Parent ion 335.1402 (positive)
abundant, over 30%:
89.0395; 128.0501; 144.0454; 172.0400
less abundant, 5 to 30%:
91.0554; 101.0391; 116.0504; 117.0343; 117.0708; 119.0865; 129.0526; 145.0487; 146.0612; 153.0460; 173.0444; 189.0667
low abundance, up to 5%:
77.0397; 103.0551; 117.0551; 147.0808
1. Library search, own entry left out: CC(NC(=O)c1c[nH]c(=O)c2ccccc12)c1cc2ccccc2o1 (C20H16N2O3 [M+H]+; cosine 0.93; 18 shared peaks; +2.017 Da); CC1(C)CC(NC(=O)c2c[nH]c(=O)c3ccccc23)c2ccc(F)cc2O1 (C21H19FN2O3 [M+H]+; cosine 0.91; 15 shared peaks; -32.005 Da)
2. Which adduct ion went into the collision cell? [M+H]+
3. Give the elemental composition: C20H18N2O3
4. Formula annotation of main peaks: 172.0400 C10H6NO2+, 144.0454 C9H6NO+, 128.0501 C9H6N+
5. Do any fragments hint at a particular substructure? 91.0554 = benzyl/tropylium
6. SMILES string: Cc1cccc2c1OCCC2NC(=O)c1c[nH]c(=O)c2ccccc12
7. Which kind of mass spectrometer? Bruker timsTOF Pro 2
8. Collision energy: 60 eV
9. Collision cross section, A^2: 187.5
